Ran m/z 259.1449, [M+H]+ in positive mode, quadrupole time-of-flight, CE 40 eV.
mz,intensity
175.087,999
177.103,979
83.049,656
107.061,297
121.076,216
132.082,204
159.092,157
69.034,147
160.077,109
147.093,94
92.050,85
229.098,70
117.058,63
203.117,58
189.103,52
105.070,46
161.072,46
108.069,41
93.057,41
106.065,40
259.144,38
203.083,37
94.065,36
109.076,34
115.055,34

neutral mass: 258.1368
precursor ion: C15H19N2O2+
fragments: 177.103 C10H13N2O+; 175.087 C10H11N2O+; 159.092 C10H11N2+; 132.082 C9H10N+; 121.076 C7H9N2+; 107.061 C6H7N2+; 83.049 C5H7O+; 69.034 C4H5O+
formula: C15H18N2O2
rdbe: 8
groups: amide, lactam, benzene ring
smiles: CC1CC1C(=O)Nc1ccc(N2CCCC2=O)cc1
